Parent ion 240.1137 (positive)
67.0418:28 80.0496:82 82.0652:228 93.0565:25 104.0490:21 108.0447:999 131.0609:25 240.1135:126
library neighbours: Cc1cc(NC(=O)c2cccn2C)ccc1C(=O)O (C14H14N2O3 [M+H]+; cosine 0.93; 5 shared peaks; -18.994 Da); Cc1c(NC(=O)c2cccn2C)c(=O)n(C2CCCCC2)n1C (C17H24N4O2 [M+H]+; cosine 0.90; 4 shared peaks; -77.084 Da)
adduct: [M+H]+
neutral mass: 239.1059
formula: C14H13N3O
fragments: 108.0447 C6H6NO+, 82.0652 C5H8N+, 80.0496 C5H6N+
smiles: Cc1[nH]ccc1C(=O)Nc1ccc(CC#N)cc1
instrument: Bruker timsTOF Pro 2
collision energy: 20/40/60 eV combined
ccs: 161.2
